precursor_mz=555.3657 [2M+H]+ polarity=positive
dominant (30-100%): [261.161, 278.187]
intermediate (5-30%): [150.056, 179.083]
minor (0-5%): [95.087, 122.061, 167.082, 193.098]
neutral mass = 277.1790
formula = C15H23N3O2
fragments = 278.187 C15H24N3O2+; 261.161 C15H21N2O2+; 193.098 C10H13N2O2+; 179.083 C9H11N2O2+; 150.056 C8H8NO2+
groups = amide; primary amine; piperidine
smiles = CC(N)C1CCN(C(=O)c2onc3c2CCCC3)CC1
instrument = Bruker timsTOF Pro 2
collision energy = stepped 20/40/60 eV
ccs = 233.2
